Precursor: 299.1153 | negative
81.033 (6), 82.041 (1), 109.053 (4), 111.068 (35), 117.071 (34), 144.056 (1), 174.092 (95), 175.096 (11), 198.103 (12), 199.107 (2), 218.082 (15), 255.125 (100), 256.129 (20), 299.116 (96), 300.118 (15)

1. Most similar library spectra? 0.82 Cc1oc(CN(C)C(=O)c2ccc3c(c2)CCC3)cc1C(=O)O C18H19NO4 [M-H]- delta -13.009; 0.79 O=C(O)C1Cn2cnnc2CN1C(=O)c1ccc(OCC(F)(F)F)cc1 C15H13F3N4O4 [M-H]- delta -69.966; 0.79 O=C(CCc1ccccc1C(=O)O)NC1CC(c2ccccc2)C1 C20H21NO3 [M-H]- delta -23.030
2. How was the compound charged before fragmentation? [M-H]-
3. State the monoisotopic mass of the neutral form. 300.1222
4. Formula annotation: C15H16N4O3
5. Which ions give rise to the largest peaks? 255.125 C14H15N4O-; 174.092 C11H12NO-; 111.068 C4H7N4-
6. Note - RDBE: 10
7. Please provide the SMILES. CN(Cc1nnc[nH]1)C(=O)C1(C)Cc2ccccc2C(=O)O1
8. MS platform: Bruker timsTOF Pro 2
9. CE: stepped 20/40/60 eV
10. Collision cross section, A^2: 166.7
